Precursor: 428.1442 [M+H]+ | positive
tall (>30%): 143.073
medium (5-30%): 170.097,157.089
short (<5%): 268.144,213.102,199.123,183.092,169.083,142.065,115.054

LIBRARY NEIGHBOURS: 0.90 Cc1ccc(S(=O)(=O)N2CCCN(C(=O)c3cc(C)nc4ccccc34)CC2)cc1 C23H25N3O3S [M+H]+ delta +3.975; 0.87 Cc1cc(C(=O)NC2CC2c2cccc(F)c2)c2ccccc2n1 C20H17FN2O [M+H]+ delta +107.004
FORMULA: C22H22FN3O3S
GROUPS: amide, sulfonamide, benzene ring, pyridine, aryl fluoride
SMILES: Cc1cc(C(=O)N2CCCN(S(=O)(=O)c3ccc(F)cc3)CC2)c2ccccc2n1
INSTRUMENT: Bruker timsTOF Pro 2
COLLISION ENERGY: 60 eV
CCS: 197.2
